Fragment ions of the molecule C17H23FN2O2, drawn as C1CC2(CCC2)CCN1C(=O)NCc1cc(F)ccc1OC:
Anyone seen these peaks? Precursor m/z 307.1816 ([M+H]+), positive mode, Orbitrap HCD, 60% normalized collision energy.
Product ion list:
  55.0541  9 [C4H7+]
  67.0540  100 [C5H7+]
  79.0539  13 [C6H7+]
  81.0696  49 [C6H9+]
  83.0288  6 [C5H4F+]
  91.0540  5 [C7H7+]
  95.0852  5 [C7H11+]
  107.0853  6 [C8H11+]
  109.0445  91 [C7H6F+]
  109.1009  18 [C8H13+]
  111.0602  11 [C7H8F+]
  125.0395  6 [C7H6FO+]
  127.0551  5 [C7H8FO+]
  137.0508  7 [C7H6FN2+]
  139.0551  21 [C8H8FO+]
  152.1068  8 [C9H14NO+]
